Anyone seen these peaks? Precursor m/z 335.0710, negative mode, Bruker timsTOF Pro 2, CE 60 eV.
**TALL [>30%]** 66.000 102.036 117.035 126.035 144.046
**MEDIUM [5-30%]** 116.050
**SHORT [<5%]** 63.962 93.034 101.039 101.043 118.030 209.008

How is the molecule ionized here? [M-H]-. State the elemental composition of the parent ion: C15H15N2O5S-. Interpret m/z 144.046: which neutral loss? C6H9NO4S. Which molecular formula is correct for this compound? C15H16N2O5S. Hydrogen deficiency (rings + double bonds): 9. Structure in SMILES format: O=C(O)C1CCCCN1S(=O)(=O)c1ccccc1-c1ccno1. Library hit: 1-[2-(1,2-oxazol-5-yl)benzenesulfonyl]piperidine-2-carboxylic acid.
